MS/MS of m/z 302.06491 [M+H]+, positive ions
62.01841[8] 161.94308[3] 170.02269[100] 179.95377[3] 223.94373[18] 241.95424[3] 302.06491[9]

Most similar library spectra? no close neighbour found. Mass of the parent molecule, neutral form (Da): 301.0578. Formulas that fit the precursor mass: C10H12ClN5O4 (-0.5 ppm), C7H14F2N5O2PS (+0.8 ppm), C16H12FNO2S (+1.2 ppm), C10H18Cl2FN3S (-2.1 ppm), C13H13F2NO3S (-2.6 ppm); 24 CHNOPSFCl formulas within 5 ppm. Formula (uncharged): C10H12ClN5O4. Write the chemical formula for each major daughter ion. 170.02269 C5H5ClN5+. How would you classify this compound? Purine nucleosides. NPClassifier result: Carbohydrates / Nucleosides. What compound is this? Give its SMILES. Nc1nc(Cl)nc2c1ncn2C1OC(CO)C(O)C1O. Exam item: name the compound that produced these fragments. 2-Chloroadenosine. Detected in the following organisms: Ophiocordyceps sinensis. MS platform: Orbitrap ID-X. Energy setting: NCE 20.
